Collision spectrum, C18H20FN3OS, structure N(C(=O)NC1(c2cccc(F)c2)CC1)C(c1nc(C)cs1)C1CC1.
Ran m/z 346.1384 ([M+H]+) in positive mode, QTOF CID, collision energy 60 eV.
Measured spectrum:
mz,intensity,formula
152.053,47,C8H10NS+
150.038,58,
137.030,100,C7H7NS+
136.022,4,C7H6NS+
119.073,8,C8H9N+
118.065,7,C8H8N+
115.055,3,C9H7+
113.029,9,C5H7NS+
112.022,20,C5H6NS+
80.050,4,C5H6N+
73.011,3,
